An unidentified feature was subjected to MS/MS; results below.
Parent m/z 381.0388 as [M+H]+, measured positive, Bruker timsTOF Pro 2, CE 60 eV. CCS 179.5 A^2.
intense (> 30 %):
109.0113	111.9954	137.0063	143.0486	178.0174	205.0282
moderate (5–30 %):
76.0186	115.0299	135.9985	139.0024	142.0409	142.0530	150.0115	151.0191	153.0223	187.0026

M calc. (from [M+H]+): 381.0388 - 1.0073 = 380.0315 Da
formula_candidates=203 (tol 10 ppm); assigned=C16H11ClF2N4OS; error=+1.3 ppm; rdbe=12
Fragments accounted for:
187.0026 C8H5F2OS+, loss of C8H7ClN4
137.0063 C7H5OS+, loss of C9H7ClF2N4
111.9954 C5H3ClN+, loss of C11H9F2N3OS
76.0186 C5H2N+, loss of C11H10ClF2N3OS
Annotated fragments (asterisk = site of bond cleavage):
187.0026 *C(=O)c1ccccc1SC(F)F
137.0063 *Sc1ccccc1C(*)=O
111.9954 *c1ncccc1Cl
76.0186 *c1cccnc1*
Compound: O=C(Nc1ccn(-c2ncccc2Cl)n1)c1ccccc1SC(F)F; Formula: C16H11ClF2N4OS
